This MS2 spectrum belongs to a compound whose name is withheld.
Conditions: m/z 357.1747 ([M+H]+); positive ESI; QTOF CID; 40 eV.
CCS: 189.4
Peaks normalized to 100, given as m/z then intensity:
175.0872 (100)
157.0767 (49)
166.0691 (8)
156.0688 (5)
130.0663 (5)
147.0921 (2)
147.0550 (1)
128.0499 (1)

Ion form [M+H]+; neutral M computed as 357.1747 - 1.0073 = 356.1674.
Formula: C19H24N4OS, +1.0 ppm, RDBE 10 (one of 60 candidates at 10 ppm).
Fragments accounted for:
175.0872 C10H11N2O+, loss of C9H14N2S
166.0691 C9H12NS+, loss of C10H13N3O
157.0767 C10H9N2+, loss of C9H16N2OS
156.0688 C10H8N2+, loss of C9H17N2OS
130.0663 C9H8N+, loss of C10H17N3OS
Formula C19H24N4OS - structure O=C(NCCc1nc2c(s1)CCCC2)c1cccnc1N1CCCC1.
